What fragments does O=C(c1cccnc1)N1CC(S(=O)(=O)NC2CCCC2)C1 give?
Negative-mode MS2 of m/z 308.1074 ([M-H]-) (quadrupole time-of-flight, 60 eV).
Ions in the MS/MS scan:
63.9626; 561 [O2S-] / 64.9708; 163 [HO2S-] / 78.0328; 145 / 78.0354; 999 [C5H4N-] / 82.0647; 45 [C5H8N-] / 121.0425; 27 [C3H9N2OS-] / 159.0435; 59
